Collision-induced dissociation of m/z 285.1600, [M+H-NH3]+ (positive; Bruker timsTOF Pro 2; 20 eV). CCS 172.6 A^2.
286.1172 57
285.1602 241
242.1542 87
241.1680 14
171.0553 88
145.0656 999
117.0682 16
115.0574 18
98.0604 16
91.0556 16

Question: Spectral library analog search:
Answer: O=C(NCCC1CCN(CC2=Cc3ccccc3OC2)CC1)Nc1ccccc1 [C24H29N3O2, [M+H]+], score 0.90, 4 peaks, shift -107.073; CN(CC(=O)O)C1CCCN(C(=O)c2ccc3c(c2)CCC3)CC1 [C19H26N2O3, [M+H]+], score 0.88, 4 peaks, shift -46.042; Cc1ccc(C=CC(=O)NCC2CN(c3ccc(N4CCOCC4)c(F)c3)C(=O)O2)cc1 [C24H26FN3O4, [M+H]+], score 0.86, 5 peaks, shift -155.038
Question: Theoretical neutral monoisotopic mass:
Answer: 301.1790
Question: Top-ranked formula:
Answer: C17H23N3O2
Question: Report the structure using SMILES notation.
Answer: NC(=O)NCC1CCCCN1C(=O)c1cccc2c1CCC2
